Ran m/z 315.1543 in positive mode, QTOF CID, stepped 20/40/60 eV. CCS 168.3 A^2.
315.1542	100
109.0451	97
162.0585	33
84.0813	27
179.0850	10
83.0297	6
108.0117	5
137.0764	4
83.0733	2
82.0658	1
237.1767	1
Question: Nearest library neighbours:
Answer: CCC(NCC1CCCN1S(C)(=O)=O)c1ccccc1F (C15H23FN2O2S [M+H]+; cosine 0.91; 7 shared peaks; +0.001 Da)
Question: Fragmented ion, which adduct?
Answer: [M+H]+
Question: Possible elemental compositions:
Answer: C15H23FN2O2S (+1.9 ppm), C14H25ClF2O3 (+3.2 ppm), C15H26N2OS2 (-5.2 ppm), C10H18N8O4 (+6.1 ppm); 38 CHNOPSFCl formulas within 10 ppm
Question: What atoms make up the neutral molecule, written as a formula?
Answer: C15H23FN2O2S
Question: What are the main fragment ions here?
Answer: 179.0850 C6H15N2O2S+; 162.0585 C6H12NO2S+; 109.0451 C7H6F+; 108.0117 C2H6NO2S+; 84.0813 C5H10N+
Question: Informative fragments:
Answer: 109.0451 = fluorobenzyl
Question: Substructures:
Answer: secondary amine, sulfonamide, benzene ring, pyrrolidine, aryl fluoride
Question: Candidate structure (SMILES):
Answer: C1CCC(CNC(C)Cc2ccccc2F)N1S(C)(=O)=O
Question: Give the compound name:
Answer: [1-(2-fluorophenyl)propan-2-yl]({[(2R)-1-methanesulfonylpyrrolidin-2-yl]methyl})amine
